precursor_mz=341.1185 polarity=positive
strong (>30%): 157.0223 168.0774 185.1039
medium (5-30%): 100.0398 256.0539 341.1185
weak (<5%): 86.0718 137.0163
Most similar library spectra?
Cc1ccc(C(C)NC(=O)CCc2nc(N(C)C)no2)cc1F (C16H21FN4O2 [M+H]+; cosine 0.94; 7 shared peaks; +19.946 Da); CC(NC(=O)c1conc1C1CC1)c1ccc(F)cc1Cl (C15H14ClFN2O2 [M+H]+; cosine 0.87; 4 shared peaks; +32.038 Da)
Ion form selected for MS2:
[M+H]+
exact_mass_neutral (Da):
340.1102
Molecular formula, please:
C15H18ClFN4O2
What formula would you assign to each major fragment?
185.1039 C7H13N4O2+, 168.0774 C7H10N3O2+, 157.0223 C8H7ClF+
Ring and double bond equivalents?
8
Best-matching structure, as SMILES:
CC(NC(=O)CCc1nc(N(C)C)no1)c1ccc(F)cc1Cl
Which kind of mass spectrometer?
Bruker timsTOF Pro 2
Which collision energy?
20 eV
Collision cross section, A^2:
178.6
